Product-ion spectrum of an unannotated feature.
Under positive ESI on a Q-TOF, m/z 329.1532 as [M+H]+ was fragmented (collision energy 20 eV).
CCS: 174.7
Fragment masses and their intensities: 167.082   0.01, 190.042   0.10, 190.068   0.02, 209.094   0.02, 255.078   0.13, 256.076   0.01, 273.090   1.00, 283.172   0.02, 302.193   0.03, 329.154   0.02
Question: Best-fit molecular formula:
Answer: C16H17FN6O
Question: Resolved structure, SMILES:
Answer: CC(C)(C)n1ccc(NC(=O)c2cnn(-c3ccc(F)cc3)n2)n1
